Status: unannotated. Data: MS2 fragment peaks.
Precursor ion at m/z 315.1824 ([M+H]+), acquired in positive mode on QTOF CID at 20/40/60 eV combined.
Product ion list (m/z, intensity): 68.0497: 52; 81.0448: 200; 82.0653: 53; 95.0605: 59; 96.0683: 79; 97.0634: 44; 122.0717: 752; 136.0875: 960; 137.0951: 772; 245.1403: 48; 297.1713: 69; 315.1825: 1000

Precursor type [M+H]+; M(neutral) = 315.1824 - 1.0073 = 314.1751 Da.
Mass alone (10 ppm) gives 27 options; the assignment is C17H22N4O2, error +2.7 ppm, RDBE 9.
Annotated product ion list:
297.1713 C17H21N4O+, loss of water (H2O)
245.1403 C13H17N4O+, loss of C4H6O
136.0875 C7H10N3+, loss of C10H13NO2
122.0717 C6H8N3+, loss of C11H15NO2
82.0653 C5H8N+, loss of C12H15N3O2
81.0448 C4H5N2+, loss of C13H18N2O2
68.0497 C4H6N+, loss of C13H17N3O2
Bond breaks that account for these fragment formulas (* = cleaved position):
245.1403 *Nc1ccc(OCc2nnc(C3CC3)n2C)cc1
136.0875 *Cc1nnc(C2CC2)n1C
122.0717 *c1nnc(C2CC2)n1C
Identity: N-{4-[(5-cyclopropyl-4-methyl-4H-1,2,4-triazol-3-yl)methoxy]phenyl}-2-methylpropanamide, C17H22N4O2, structure CC(C)C(=O)Nc1ccc(OCc2nnc(C3CC3)n2C)cc1.
